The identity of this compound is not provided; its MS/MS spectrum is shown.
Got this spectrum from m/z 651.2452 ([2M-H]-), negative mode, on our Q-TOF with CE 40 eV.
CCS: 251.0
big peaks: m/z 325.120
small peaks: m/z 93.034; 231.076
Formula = C18H18N2O4
Smiles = O=C(NCCNC(=O)c1ccc2c(c1)COC2)c1ccc(O)cc1
Name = N-{2-[(1,3-dihydro-2-benzofuran-5-yl)formamido]ethyl}-4-hydroxybenzamide
